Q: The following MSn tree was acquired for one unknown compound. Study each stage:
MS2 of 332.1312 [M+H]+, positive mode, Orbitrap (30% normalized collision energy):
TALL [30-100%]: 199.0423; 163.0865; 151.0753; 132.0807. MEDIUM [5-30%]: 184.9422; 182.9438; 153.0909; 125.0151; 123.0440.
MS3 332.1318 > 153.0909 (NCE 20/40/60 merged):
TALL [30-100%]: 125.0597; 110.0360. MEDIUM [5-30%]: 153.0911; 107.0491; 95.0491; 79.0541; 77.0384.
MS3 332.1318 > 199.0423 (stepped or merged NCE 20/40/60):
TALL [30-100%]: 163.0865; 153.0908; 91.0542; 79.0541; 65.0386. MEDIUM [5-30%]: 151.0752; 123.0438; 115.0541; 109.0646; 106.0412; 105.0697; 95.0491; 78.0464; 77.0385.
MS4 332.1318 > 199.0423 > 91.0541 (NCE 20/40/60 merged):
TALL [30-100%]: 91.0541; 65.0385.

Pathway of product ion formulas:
C18H22NO3S+ -(C9H11N)-> C9H11O3S+ -(C2H4O3S)-> C7H7+
{"formula": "C18H21NO3S", "smiles": "CCOc1ccc(S(=O)(=O)N2CCc3ccccc3C2)cc1C"}
